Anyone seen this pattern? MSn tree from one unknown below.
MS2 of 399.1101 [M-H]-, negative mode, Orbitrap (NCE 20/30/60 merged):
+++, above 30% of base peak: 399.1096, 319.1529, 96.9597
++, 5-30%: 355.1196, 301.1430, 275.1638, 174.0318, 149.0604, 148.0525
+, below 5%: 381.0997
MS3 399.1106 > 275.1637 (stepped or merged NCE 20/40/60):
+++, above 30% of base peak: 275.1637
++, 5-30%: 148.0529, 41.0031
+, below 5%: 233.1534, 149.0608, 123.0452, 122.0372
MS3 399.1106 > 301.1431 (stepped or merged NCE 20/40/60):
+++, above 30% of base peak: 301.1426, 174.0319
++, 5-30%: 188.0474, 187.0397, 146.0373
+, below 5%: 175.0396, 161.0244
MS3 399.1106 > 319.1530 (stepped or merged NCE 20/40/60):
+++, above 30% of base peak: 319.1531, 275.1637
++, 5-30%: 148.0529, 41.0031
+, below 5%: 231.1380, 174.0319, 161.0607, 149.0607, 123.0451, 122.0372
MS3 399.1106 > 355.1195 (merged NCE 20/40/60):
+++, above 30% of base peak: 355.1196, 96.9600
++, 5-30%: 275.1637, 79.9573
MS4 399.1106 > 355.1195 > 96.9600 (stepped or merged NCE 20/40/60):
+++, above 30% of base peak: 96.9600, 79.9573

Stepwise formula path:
C18H23O8S- -(CO5S)-> C17H23O3-
C18H23O8S- -(H2O4S)-> C18H21O4-
C18H23O8S- -(O3S)-> C18H23O5-
C18H23O8S- -(CO2)-> C17H23O6S- -(C17H22O2)-> HO4S-
FORMULA: C18H24O8S
SMILES: CC1CCCC(O)CCCC=Cc2cc(OS(=O)(=O)O)cc(O)c2C(=O)O1
